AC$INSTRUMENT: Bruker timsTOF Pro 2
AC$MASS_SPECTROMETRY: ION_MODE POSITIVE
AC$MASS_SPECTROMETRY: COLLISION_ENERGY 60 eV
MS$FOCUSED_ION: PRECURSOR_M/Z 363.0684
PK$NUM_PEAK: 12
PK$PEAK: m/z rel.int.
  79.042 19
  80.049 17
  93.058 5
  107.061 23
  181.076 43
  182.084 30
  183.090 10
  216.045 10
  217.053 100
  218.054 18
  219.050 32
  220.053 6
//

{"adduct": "[M+H]+", "neutral_mass": "362.0604", "precursor_ion": "C16H16ClN4O2S+", "fragments": "217.053 C12H10ClN2+, 182.084 C12H10N2+, 181.076 C12H9N2+", "formula": "C16H15ClN4O2S", "rdbe": "11", "groups": "aniline nitrogen, sulfonamide, benzene ring, pyridine, pyrazole, aryl chloride", "smiles": "Cn1cc(S(=O)(=O)N(Cc2cccnc2)c2ccc(Cl)cc2)cn1", "name": "N-(4-chlorophenyl)-1-methyl-N-[(pyridin-3-yl)methyl]-1H-pyrazole-4-sulfonamide"}
